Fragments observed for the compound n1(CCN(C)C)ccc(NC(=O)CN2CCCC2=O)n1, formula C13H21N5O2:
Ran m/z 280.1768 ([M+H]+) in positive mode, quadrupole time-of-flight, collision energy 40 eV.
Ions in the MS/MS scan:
TALL, 30-100%:
98.0606 [C5H8NO+]; 72.0818 [C4H10N+]
MEDIUM, 5-30%:
70.0659 [C4H8N+]
SHORT, 0-5%:
126.0554 [C6H8NO2+]
Ion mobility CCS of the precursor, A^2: 164.8
